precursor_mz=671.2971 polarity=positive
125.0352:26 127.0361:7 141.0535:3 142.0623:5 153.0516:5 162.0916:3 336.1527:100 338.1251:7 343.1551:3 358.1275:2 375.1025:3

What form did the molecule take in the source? [2M+H]+. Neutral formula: C17H19F2N3O2. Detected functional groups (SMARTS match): amide; benzene ring; pyrazole; aryl fluoride. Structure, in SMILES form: Cn1nc(C(=O)NCC2(c3c(F)cccc3F)CCCC2)cc1O. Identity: N-{[1-(2,6-difluorophenyl)cyclopentyl]methyl}-5-hydroxy-1-methyl-1H-pyrazole-3-carboxamide. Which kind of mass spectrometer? Bruker timsTOF Pro 2. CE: 20/40/60 eV combined. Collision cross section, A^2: 248.1.
